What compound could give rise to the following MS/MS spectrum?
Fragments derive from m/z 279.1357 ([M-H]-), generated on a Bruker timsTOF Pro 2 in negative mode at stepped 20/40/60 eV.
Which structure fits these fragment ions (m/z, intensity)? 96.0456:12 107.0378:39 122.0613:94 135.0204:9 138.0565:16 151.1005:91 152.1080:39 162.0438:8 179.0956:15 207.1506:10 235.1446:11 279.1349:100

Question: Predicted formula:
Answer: C14H20N2O4
Question: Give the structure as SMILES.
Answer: CCC(CC)c1cc(C(=O)N(CC(=O)O)C2CC2)on1
